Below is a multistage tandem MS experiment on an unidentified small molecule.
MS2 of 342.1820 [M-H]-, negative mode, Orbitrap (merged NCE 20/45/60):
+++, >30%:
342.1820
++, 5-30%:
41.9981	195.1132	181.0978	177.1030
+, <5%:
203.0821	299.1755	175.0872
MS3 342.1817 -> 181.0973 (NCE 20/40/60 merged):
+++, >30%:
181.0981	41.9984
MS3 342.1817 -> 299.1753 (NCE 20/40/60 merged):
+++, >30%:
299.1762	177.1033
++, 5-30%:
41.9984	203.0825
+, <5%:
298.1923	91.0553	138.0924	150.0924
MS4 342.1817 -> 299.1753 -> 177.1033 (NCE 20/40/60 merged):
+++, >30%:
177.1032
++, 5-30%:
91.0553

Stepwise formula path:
C19H24N3O3- -(C10H11NO)-> C9H13N2O2-
C19H24N3O3- -(CHNO)-> C18H23N2O2- -(C8H10O)-> C10H13N2O-
Formula	C19H25N3O3
Smiles	Cc1ccc(CNC(=O)CN2C(=O)NC3(CCCCC3C)C2=O)cc1
